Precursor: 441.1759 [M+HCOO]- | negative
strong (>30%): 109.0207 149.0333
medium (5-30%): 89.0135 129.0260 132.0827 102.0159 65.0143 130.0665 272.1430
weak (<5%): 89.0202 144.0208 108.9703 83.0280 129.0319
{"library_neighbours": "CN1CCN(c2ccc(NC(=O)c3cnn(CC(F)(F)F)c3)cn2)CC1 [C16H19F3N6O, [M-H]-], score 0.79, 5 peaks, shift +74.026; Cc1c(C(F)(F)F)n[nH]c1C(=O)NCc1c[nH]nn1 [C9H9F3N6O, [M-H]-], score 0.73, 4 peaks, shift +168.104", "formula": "C19H23F3N4O2", "fragments": "149.0333 C5H4F3N2-, 130.0665 C9H8N-, 129.0260 C5H3F2N2-, 109.0207 C5H2FN2-, 89.0135 C5HN2-, 65.0143 C3HN2-", "smiles": "Cc1cccc(C(CNC(=O)c2cnn(CC(F)(F)F)c2)N2CCOCC2)c1", "instrument": "Bruker timsTOF Pro 2", "collision_energy": "60 eV", "ccs": "203.5"}
